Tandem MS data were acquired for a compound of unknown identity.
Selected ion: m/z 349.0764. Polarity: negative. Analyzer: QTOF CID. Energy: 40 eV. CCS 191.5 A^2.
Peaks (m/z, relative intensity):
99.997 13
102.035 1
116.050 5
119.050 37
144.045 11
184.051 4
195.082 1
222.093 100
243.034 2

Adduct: [M-H]-
Formula: C18H14N4O2S
Smiles: O=C(Nc1nncs1)NC(c1ccccc1)c1cc2ccccc2o1
Name: 1-[(1-benzofuran-2-yl)(phenyl)methyl]-3-(1,3,4-thiadiazol-2-yl)urea
